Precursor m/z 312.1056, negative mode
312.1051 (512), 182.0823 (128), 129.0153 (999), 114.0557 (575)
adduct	[M-H]-
formula	C15H17F2NO4
smiles	O=C(O)C1CCCN1C(=O)CCCOc1ccc(F)cc1F
instrument	Bruker timsTOF Pro 2
collision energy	20 eV
ccs	170.4
